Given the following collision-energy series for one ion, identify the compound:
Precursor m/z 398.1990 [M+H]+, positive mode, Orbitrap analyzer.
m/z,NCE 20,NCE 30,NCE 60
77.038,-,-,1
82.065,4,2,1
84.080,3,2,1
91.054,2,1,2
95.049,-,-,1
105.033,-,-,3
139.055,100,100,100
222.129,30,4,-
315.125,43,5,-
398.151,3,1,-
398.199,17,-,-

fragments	222.129 C13H17FNO+, 139.055 C8H8FO+
formula	C21H24FN5O2
smiles	COc1ccc(CN2CCC(Oc3ncc(-c4cnn(C)c4)cn3)CC2)cc1F
